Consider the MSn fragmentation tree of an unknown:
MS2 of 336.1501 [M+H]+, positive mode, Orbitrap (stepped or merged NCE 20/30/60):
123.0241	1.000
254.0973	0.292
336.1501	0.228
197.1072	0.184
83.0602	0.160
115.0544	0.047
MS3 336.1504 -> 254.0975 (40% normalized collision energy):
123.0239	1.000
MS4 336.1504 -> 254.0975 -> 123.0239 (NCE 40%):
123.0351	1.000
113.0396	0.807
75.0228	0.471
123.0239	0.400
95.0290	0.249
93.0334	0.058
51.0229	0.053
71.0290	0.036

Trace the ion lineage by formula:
C20H19FN3O+ -(C4H6N2)-> C16H13FNO+ -(C9H9N)-> C7H4FO+
Question: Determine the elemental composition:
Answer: C20H18FN3O
Question: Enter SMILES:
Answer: Cn1cc(C2CN(C(=O)c3ccccc3F)Cc3ccccc32)cn1
